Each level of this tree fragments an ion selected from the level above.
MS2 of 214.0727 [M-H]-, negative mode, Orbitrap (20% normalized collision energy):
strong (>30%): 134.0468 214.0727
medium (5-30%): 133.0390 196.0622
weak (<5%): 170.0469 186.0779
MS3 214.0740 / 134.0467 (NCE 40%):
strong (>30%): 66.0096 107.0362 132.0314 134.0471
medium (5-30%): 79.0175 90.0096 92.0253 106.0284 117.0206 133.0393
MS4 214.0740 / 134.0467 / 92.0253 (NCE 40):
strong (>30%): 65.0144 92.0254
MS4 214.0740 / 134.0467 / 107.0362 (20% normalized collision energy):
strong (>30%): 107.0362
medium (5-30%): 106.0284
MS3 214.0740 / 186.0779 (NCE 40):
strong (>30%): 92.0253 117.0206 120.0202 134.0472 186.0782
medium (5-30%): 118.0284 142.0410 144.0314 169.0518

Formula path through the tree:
C10H8N5O-, minus C5H4O gives C5H4N5-, minus CH2N2 gives C4H2N3-
C10H8N5O-, minus C5H4O gives C5H4N5-, minus CHN gives C4H3N4-
C10H8N5O-, minus CO gives C9H8N5-
1. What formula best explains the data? C10H9N5O
2. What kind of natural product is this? Alkaloids / Pseudoalkaloids
3. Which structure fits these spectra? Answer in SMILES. c1(CNc2ncnc3nc[nH]c23)ccco1
4. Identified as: kinetin
